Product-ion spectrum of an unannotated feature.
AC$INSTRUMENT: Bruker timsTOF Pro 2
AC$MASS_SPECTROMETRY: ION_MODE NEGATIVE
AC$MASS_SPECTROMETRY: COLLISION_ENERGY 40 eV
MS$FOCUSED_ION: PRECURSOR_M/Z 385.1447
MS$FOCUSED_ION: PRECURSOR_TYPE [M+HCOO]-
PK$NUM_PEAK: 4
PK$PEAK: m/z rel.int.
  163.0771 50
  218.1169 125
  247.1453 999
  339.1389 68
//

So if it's [M+HCOO]-, the molecule itself is 385.1447 - 44.9982 = 340.1465 Da.
60 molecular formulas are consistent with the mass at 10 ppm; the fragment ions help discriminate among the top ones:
C9H21F5N6S -1.1 ppm, 100%
C17H20N6S -1.5 ppm, 100%
C18H26Cl2N2 -2.4 ppm, 100%
C16H24N2O4S +2.4 ppm, 100%
C19H21ClN4 +3.0 ppm, 100%
No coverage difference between C16H24N2O4S and C17H20N6S was observed; formula = C16H24N2O4S (+2.4 ppm, RDBE 6).
The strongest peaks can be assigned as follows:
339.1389 C16H23N2O4S-, loss of formic acid from the adduct (CH2O2)
247.1453 C14H19N2O2-, loss of C3H6O4S
218.1169 C13H16NO2-, loss of C4H9NO4S
163.0771 C10H11O2-, loss of C7H14N2O4S
Confirmed: CCS(=O)(=O)N1CCC(NC(=O)c2ccc(C)c(OC)c2)CC1 (C16H24N2O4S).
